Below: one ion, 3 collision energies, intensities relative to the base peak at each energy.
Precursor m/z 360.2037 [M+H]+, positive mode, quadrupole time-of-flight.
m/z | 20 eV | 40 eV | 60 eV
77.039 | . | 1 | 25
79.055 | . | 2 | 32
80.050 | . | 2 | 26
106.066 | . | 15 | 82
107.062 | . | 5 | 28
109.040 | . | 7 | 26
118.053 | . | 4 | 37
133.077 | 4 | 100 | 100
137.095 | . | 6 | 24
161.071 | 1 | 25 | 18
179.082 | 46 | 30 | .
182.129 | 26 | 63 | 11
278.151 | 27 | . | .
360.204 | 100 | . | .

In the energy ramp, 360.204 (C18H26N5O3+) starts as the base peak and 133.077 (C8H9N2+) ends as it.
Which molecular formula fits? C18H25N5O3. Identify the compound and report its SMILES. Cn1cc(C2(C)CN(C(=O)c3c[nH]nc3C3CCOCC3)CCO2)cn1.
